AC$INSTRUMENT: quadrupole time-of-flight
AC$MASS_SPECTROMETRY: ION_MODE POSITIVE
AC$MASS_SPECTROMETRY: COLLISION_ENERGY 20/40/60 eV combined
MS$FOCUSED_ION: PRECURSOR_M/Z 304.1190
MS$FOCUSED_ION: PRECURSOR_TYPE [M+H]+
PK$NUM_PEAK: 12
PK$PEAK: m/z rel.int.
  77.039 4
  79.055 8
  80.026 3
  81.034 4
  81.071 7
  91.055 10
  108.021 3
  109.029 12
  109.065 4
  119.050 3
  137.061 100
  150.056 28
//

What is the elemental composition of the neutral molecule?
C16H17NO5
Structure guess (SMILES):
CCCc1occc1C(=O)Nc1ccc(C(=O)O)cc1OC
Name:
3-methoxy-4-(2-propylfuran-3-amido)benzoic acid
